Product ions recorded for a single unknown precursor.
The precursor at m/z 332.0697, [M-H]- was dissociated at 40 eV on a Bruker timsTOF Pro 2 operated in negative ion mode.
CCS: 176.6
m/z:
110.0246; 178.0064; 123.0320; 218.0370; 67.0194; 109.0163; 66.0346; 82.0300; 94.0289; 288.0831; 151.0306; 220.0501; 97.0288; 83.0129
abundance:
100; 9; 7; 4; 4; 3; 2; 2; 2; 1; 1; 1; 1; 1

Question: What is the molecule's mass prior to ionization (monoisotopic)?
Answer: 333.0768
Question: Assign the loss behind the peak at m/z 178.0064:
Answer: C8H10O3
Question: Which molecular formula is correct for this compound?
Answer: C17H16ClNO4
Question: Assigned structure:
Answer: O=C(O)c1ccc(C(=O)N2CCCC2Cc2ccccc2Cl)o1
